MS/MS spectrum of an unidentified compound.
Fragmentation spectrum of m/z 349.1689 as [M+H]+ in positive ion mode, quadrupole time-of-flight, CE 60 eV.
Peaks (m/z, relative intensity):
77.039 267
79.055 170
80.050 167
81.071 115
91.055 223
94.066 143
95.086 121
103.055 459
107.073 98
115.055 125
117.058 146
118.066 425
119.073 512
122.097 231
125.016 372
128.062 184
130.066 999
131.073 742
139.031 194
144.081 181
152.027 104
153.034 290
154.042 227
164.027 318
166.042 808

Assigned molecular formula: C19H25ClN2O2. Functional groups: tertiary amine; nitrile; benzene ring; morpholine; aryl chloride. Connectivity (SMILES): N#CC1(CCCN2CCOC(c3cccc(Cl)c3)C2)CCOCC1.
